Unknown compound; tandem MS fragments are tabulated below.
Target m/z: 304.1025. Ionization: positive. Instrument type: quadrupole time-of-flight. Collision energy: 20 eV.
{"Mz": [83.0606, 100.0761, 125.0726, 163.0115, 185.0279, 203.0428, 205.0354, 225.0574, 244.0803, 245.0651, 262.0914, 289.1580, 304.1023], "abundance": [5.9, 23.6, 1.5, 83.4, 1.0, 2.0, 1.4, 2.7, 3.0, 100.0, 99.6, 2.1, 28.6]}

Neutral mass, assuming [M+H]+: 304.1025 - 1.0073 = 303.0952 Da.
Searched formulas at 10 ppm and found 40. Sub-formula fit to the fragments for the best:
C13H16ClF2N3O +0.7 ppm, 99%
C11H12F3N5O2 +3.0 ppm, 99%
C9H17N7OS2 +5.4 ppm, 99%
C14H11F2N5O +6.8 ppm, 99%
Fragment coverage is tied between C11H12F3N5O2 and C9H17N7OS2; the assignment is C11H12F3N5O2 (+3.0 ppm, RDBE 7).
Assign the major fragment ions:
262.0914 C9H11F3N5O+, loss of ketene (C2H2O)
245.0651 C9H8F3N4O+, loss of C2H5NO
244.0803 C9H9F3N5+, loss of C2H4O2
100.0761 C5H10NO+, loss of C6H3F3N4O
83.0606 C4H7N2+, loss of C7H6F3N3O2
Answer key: N-(2-{5-[4-(trifluoromethyl)-1H-pyrazol-5-yl]-1,2,4-oxadiazol-3-yl}propan-2-yl)acetamide (C11H12F3N5O2); SMILES n1cc(C(F)(F)F)c(-c2nc(C(C)(C)NC(C)=O)no2)[nH]1
